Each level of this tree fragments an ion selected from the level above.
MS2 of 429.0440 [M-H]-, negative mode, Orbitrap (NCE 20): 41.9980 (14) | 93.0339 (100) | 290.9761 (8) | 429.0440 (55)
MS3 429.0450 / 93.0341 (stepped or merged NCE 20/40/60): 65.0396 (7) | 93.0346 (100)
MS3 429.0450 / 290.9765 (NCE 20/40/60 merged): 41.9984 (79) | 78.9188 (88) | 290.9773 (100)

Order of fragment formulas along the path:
C20H18BrN2O4-, minus C14H13BrN2O3 gives C6H5O-
C20H18BrN2O4-, minus C8H10O2 gives C12H8BrN2O2-
FORMULA: C20H19BrN2O4
SMILES: CC1=C(C(=O)OCCOc2ccccc2)C(c2ccc(Br)cc2)NC(=O)N1
